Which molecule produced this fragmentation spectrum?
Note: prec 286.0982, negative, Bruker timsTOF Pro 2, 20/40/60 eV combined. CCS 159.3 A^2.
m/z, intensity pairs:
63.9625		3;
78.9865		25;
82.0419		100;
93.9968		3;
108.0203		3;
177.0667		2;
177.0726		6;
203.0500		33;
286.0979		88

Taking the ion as [M-H]-, the neutral mass is 286.0982 + 1.0073 = 287.1055 Da.
Formula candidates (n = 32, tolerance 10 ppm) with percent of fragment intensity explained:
C8H11F2N9O 0.0 ppm, 84%
C10H17N5O3S +0.9 ppm, 97%
C8H19FN3O5P +2.9 ppm, 96%
C7H18FN5O4S -3.1 ppm, 98%
C8H22N3O4PS -4.8 ppm, 98%
Result: C10H17N5O3S (+0.9 ppm, RDBE 5). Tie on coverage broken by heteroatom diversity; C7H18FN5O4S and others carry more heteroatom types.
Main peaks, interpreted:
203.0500 C7H11N2O3S-, loss of C3H5N3
108.0203 C4H2N3O-, loss of C6H14N2O2S
82.0419 C3H4N3-, loss of C7H12N2O3S
78.9865 CH3O2S-, loss of C9H13N5O
63.9625 O2S-, loss of C10H16N5O
Which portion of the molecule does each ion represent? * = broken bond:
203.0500 *C(=O)NC1CCN(S(C)(=O)=O)CC1
108.0203 *C(=O)Nc1cn[nH]c1
82.0419 *Nc1cn[nH]c1
78.9865 *S(C)(=O)=O
Structure: c1[nH]ncc1NC(=O)NC1CCN(S(C)(=O)=O)CC1 (C10H17N5O3S).
